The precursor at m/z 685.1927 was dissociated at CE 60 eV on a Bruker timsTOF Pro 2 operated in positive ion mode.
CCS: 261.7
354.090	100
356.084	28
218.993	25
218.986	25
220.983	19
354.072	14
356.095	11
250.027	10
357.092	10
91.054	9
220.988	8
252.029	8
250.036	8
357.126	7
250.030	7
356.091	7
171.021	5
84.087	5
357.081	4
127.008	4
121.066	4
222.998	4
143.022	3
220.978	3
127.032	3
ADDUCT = [2M+Na]+
NEUTRAL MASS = 331.1009
FORMULA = C15H22ClNO3S
FRAGMENTS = 354.090 C15H22ClNNaO3S+, 250.030 C9H13ClNO3S+, 121.066 C8H9O+, 91.054 C7H7+
SMILES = COc1cc(C)c(Cl)cc1S(=O)(=O)N(C)C1CCCCC1
